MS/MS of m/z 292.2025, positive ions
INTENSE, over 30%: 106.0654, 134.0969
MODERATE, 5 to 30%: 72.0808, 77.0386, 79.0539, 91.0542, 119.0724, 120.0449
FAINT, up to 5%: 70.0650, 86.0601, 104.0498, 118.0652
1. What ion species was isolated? [M+H]+
2. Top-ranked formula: C16H25N3O2
3. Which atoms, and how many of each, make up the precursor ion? C16H26N3O2+
4. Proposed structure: CCN(CC(=O)N(C)C)CC(=O)N(CC)c1ccccc1
5. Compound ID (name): 2-{[(dimethylcarbamoyl)methyl](ethyl)amino}-N-ethyl-N-phenylacetamide
6. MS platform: Bruker timsTOF Pro 2
7. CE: 60 eV
8. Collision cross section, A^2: 172.0
